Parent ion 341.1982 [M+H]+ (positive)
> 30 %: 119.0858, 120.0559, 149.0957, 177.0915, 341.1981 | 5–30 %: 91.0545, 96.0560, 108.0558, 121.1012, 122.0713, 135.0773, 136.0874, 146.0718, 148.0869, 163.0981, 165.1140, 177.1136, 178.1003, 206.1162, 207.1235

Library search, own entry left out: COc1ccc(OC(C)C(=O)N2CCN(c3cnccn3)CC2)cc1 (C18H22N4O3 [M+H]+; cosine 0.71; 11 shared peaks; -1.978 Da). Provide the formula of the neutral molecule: C19H24N4O2. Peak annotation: 177.0915 C11H13O2+; 165.1140 C8H13N4+; 163.0981 C8H11N4+; 149.0957 C10H13O+; 122.0713 C6H8N3+; 120.0559 C6H6N3+; 119.0858 C9H11+; 108.0558 C5H6N3+. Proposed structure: Cc1cc(C)c(OCC(=O)N2CCN(c3cnccn3)CC2)c(C)c1. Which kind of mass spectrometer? Bruker timsTOF Pro 2. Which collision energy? stepped 20/40/60 eV. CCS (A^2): 186.3.
